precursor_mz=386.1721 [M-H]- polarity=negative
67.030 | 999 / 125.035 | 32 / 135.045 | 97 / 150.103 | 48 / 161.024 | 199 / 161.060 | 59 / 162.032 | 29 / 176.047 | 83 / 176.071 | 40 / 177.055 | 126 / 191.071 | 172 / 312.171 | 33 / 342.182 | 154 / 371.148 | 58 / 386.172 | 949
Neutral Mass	387.1794
Candidate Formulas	C20H25N3O5 (-0.1 ppm), C13H31ClN5O4P (-2.2 ppm), C15H34ClN3O2S2 (+3.3 ppm), C17H32ClF2NO2S (-4.3 ppm); 40 CHNOPSFCl formulas within 5 ppm
Formula	C20H25N3O5
Groups	carboxylic acid, amide, methoxy, benzene ring, piperidine, pyrazole
Smiles	COc1cccc(CCC(=O)N2CCC(n3cc(C(=O)O)cn3)CC2)c1OC
Instrument	Orbitrap ID-X
Collision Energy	NCE 20/30/60 merged
